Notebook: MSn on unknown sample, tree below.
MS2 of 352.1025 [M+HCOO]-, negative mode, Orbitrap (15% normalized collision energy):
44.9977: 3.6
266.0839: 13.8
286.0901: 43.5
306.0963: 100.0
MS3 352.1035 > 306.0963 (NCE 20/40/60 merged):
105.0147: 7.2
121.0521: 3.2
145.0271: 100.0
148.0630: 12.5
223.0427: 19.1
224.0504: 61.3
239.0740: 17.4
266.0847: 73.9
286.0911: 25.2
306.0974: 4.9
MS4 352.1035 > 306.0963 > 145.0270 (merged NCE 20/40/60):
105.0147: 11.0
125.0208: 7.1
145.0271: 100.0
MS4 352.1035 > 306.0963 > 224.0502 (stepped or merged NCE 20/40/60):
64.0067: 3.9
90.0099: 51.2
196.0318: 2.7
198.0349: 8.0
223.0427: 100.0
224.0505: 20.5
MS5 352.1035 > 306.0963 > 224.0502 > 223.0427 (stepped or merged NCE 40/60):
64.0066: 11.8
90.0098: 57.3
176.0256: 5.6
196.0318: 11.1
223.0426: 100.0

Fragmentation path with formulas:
C15H13F3N5O2- -(CH2O2)-> C14H11F3N5- -(C7H7N5)-> C7H4F3-
Q: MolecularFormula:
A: C14H12F3N5
Q: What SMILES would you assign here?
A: Cn1ncc2c(NCCc3ccc(F)c(F)c3F)ncnc21
Q: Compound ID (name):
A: 1-methyl-N-[2-(2,3,4-trifluorophenyl)ethyl]-1H-pyrazolo[3,4-d]pyrimidin-4-amine
